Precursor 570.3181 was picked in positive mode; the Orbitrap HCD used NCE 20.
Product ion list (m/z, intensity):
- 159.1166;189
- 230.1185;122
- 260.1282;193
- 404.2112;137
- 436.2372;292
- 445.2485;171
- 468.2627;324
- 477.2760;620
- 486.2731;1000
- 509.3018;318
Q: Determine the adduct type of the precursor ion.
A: [M+H-H2O]+
Q: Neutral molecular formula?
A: C31H45N3O8
Q: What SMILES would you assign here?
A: C=CCNc1c(O)cc2c(O)c1CC(C)CC(OC)C(O)C(C)C=C(C)C(OC(N)=O)C(OC)C=CC=C(C)C(=O)N2
Q: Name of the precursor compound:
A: Retaspimycin
